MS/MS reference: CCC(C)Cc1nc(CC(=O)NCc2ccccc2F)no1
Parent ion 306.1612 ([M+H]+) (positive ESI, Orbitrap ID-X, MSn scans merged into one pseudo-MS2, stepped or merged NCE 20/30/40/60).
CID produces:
minor (up to 5%): 89.0385 [C7H5+]	155.1177 [C8H15N2O+]	306.1616 [C16H21FN3O2+] | intermediate (5 to 30%): 57.0135	59.0291	63.0229 | dominant (over 30%): 83.0290	109.0446 [C7H6F+]
